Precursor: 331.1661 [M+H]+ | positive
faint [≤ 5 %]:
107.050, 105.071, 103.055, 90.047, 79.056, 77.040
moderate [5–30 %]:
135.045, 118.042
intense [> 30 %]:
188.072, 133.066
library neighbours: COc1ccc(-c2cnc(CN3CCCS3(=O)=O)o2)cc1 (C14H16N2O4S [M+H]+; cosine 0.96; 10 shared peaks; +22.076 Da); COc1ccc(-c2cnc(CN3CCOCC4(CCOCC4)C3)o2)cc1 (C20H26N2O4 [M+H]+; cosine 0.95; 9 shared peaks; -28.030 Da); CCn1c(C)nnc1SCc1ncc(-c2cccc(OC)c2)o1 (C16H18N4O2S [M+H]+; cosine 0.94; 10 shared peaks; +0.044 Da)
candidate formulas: C18H22N2O4 (+2.6 ppm), C18H25ClF2O (+7.9 ppm), C9H21F3N8S (+8.0 ppm); 48 CHNOPSFCl formulas within 10 ppm
formula: C18H22N2O4
diagnostic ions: 77.040 = phenyl
rdbe: 9
smiles: COC(=O)C1(NCc2ncc(-c3ccc(OC)cc3)o2)CCCC1
instrument: Bruker timsTOF Pro 2
collision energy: stepped 20/40/60 eV
ccs: 184.0
